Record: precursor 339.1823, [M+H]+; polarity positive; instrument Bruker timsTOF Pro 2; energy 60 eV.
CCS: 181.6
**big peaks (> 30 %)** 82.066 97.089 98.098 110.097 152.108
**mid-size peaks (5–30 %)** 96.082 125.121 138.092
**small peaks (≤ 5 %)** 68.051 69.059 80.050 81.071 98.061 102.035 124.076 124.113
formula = C19H22N4O2
smiles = CC(Oc1ccc(C#N)cc1)C(=O)N1CCCCC1Cn1cccn1
